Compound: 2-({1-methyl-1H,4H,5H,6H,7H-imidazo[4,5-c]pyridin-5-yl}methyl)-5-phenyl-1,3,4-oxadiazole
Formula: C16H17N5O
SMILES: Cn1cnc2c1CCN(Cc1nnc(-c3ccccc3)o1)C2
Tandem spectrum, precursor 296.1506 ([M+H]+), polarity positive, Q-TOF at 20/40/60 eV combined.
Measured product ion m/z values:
Ion m/z   Relative  label
94.0534   0.03      C5H6N2+
105.0342  0.04
109.0769  0.52      C6H9N2+
121.0770  0.05      C7H9N2+
123.0928  0.04      C7H11N2+
150.1038  1.00      C8H12N3+
296.1511  0.23      C16H18N5O+
Collision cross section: 166.9
